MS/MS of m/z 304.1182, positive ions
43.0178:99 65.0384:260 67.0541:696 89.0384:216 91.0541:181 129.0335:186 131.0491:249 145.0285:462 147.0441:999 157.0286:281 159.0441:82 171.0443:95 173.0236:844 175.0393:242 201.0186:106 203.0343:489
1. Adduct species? [M+NH4]+
2. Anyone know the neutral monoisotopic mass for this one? 286.0841
3. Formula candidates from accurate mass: C16H14O5 (+0.9 ppm), C10H7FN10 (+1.6 ppm), C17H18S2 (-2.2 ppm), C11H17F3O3S (-2.4 ppm); 20 CHNOPSFCl formulas within 5 ppm
4. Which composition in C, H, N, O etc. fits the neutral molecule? C16H14O5
5. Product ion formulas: 203.0343 C11H7O4+, 173.0236 C10H5O3+, 67.0541 C5H7+
6. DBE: 10
7. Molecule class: Coumarins and derivatives / Furanocoumarins
8. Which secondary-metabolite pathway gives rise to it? Shikimates and Phenylpropanoids > Coumarins
9. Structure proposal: CC1(C)OC1COc1c2occc2cc2ccc(=O)oc12
10. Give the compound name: Heraclenin
11. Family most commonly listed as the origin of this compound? Apiaceae
12. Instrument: Orbitrap ID-X
13. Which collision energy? 60% (normalized)
